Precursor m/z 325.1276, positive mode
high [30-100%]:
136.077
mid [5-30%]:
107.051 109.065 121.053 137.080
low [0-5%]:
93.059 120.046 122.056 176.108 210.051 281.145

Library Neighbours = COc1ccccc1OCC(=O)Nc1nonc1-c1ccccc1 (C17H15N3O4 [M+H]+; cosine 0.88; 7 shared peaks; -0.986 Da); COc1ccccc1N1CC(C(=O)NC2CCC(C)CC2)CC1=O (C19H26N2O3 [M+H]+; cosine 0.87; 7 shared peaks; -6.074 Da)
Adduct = [M+Na]+
Candidate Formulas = C8H24ClN6O2P (-1.0 ppm), C15H18N4O3 (+1.6 ppm), C10H24F2N4S2 (-8.8 ppm); 33 CHNOPSFCl formulas within 10 ppm
Formula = C15H18N4O3
Fragments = 136.077 C8H10NO+; 109.065 C7H9O+; 107.051 C7H7O+
Smiles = COc1ccccc1C(NC(=O)NC1CC1)c1noc(C)n1
Instrument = Bruker timsTOF Pro 2
Collision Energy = 40 eV
Ccs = 175.6
